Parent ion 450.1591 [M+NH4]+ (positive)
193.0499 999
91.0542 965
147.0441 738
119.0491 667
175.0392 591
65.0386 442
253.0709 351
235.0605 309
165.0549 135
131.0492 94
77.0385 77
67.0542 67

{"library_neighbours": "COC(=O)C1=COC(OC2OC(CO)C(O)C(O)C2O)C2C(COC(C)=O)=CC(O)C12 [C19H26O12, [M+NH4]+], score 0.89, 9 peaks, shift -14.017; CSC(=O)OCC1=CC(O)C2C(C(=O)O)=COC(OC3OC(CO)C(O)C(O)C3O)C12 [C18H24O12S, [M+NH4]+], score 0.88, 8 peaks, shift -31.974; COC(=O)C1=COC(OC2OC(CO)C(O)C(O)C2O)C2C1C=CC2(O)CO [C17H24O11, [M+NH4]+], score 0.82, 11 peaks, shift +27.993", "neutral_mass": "432.1268", "candidate_formulas": "C15H16N10O6 (-0.4 ppm), C14H25F5O7S (+2.7 ppm), C17H26Cl2N6OS (-3.0 ppm), C18H24O12 (-3.5 ppm), C15H18F6N4O4 (+4.7 ppm); 123 CHNOPSFCl formulas within 5 ppm", "formula": "C18H24O12", "fragments": "193.0499 C10H9O4+, 147.0441 C9H7O2+, 91.0542 C7H7+", "class": "Prenol lipids / Terpene glycosides", "np_class": "Terpenoids > Monoterpenoids > Iridoids monoterpenoids", "smiles": "C12C(COC(C)=O)=CC(O)C1C(C(=O)O)=COC2OC1OC(CO)C(O)C(O)C1O", "name": "Asperulosidic acid", "reported_from": "Morinda citrifolia, Morinda elliptica, Morinda coreia, Galium mollugo and others", "instrument": "Orbitrap ID-X, MSn scans merged into one pseudo-MS2", "collision_energy": "merged NCE 15/20/40/60"}
